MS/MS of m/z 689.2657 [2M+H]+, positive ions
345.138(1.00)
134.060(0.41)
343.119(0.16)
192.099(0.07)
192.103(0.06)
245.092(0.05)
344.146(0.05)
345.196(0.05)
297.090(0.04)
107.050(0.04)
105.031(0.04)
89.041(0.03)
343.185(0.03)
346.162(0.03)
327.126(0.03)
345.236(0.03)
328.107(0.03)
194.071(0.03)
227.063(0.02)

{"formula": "C19H21ClN2O2", "smiles": "Clc1ccccc1C1CN(C(=O)c2ccc(CN)cc2)C(C)CO1", "instrument": "Bruker timsTOF Pro 2", "collision_energy": "20/40/60 eV combined", "ccs": "250.6"}
